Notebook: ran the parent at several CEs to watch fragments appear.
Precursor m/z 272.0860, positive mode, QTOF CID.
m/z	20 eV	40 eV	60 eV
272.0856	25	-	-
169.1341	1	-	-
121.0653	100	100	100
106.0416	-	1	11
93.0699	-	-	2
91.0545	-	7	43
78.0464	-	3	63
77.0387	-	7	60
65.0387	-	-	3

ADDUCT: [M+H]+
FRAGMENTS: 121.0653 C8H9O+, 91.0545 C7H7+, 78.0464 C6H6+, 77.0387 C6H5+
FORMULA: C14H13N3OS
SMILES: c12ccsc1c(NCc1ccc(OC)cc1)ncn2
